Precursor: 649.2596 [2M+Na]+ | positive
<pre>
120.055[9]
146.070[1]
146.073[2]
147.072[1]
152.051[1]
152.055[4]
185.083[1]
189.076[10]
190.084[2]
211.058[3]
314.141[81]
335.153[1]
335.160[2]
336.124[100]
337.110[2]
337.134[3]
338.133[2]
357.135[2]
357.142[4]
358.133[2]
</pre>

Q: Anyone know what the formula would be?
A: C16H16FN5O
Q: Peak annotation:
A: 336.124 C16H16FN5NaO+, 120.055 C6H6N3+
Q: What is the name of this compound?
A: 1-[(4-fluorophenyl)methyl]-3-(1-{[1,2,4]triazolo[4,3-a]pyridin-3-yl}ethyl)urea
Q: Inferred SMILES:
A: CC(NC(=O)NCc1ccc(F)cc1)c1nnc2ccccn12
Q: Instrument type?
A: Bruker timsTOF Pro 2
Q: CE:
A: 20/40/60 eV combined
Q: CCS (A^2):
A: 242.8
